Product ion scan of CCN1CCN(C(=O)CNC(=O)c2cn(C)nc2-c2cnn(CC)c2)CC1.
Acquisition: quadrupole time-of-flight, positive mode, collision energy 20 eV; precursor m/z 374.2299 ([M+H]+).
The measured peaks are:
mz,intensity
115.1238,717
203.0936,999
232.1198,49
260.1145,956
374.2306,387
CCS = 186.2
